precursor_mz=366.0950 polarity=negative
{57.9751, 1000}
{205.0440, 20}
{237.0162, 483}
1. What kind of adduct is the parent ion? [M-H]-
2. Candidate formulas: C16H21N3O3S2 (-0.4 ppm), C15H23ClFNO4S (+0.7 ppm), C14H15F2N7OS (-1.1 ppm); 59 CHNOPSFCl formulas within 5 ppm
3. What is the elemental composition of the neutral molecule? C16H21N3O3S2
4. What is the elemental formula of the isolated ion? C16H20N3O3S2-
5. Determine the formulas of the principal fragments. 237.0162 C10H9N2OS2-
6. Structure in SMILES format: O=C(CCCSc1nc2sc3c(c2c(=O)[nH]1)CCCC3)NCCO
7. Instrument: Orbitrap ID-X
8. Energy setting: NCE 60
